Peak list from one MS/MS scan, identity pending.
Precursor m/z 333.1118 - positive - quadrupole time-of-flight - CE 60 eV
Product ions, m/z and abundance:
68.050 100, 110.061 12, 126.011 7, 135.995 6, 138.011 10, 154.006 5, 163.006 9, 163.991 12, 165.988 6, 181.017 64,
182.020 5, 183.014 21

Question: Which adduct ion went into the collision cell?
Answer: [M+H]+
Question: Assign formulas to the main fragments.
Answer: 181.017 C8H6ClN2O+, 163.991 C8H3ClNO+, 163.006 C8H4ClN2+, 110.061 C6H8NO+, 68.050 C4H6N+
Question: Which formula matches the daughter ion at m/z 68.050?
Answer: C4H6N+
Question: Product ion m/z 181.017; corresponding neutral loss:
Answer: C8H12N2O
Question: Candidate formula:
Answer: C16H17ClN4O2
Question: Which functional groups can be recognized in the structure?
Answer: tertiary amine, benzene ring, pyrimidine, aryl chloride
Question: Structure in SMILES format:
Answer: Cc1noc(C)c1CN(C)Cc1nc2ccc(Cl)cc2c(=O)[nH]1
